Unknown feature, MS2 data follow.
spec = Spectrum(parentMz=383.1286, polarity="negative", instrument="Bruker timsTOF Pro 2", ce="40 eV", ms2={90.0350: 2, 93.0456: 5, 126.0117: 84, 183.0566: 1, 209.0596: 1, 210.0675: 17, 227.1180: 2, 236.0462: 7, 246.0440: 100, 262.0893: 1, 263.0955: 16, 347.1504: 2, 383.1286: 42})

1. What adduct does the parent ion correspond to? [M-H]-
2. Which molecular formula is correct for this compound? C20H21ClN4O2
3. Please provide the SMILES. O=C(Nc1cccnc1)c1ccc(NC(=O)C2CC23CCNCC3)cc1Cl
